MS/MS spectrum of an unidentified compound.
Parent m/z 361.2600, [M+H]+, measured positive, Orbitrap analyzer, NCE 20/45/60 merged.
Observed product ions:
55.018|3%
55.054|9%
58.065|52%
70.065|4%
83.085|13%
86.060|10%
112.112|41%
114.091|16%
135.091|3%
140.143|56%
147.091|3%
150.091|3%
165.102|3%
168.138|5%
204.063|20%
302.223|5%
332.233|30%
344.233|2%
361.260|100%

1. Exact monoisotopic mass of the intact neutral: 360.2525
2. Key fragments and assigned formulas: 332.233 C19H30N3O2+; 140.143 C9H18N+; 114.091 C6H12NO+; 112.112 C7H14N+; 86.060 C4H8NO+; 83.085 C6H11+; 58.065 C3H8N+; 55.054 C4H7+
3. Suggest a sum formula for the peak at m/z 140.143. C9H18N+
4. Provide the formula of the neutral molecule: C20H32N4O2
5. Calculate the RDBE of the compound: 7
6. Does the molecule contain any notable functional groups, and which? amide, secondary amine, imidazole
7. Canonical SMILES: CC(C(=O)N(C)C1CCCCC1)n1cnc2c1CCNC21CCOCC1
